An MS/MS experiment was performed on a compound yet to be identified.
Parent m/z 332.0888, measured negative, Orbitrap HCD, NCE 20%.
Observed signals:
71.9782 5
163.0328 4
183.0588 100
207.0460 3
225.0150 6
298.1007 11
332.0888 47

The [M-H]- assignment implies a neutral mass of 332.0888 + 1.0073 = 333.0961 Da.
Against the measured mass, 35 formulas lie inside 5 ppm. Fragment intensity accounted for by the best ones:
C13H17F2N3O3S +0.6 ppm, 87%
C15H21ClFNO2S -1.4 ppm, 96%
C16H19N3OS2 -2.6 ppm, 100%
C10H18F3N3O4S -2.8 ppm, 97%
C12H22ClF2NO3S -4.9 ppm, 96%
The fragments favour C16H19N3OS2 (-2.6 ppm; RDBE 9).
Candidate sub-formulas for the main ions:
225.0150 C9H9N2OS2-, loss of C7H9N
207.0460 C9H9N3OS-, loss of C7H9S
183.0588 C8H11N2OS-, loss of C8H7NS
163.0328 C8H7N2S-, loss of C8H11NOS
71.9782 CN2S-, loss of C15H18NOS
Observed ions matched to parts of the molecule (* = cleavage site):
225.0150 *C(=S)NNC(=O)c1csc(C)c1CC
207.0460 *C(=O)NNC(=S)NCc1ccccc1
183.0588 *NNC(=O)c1csc(C)c1CC
163.0328 *NC(=S)NCc1ccccc1
Record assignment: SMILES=CCc1c(C(=O)NNC(=S)NCc2ccccc2)csc1C; formula=C16H19N3OS2
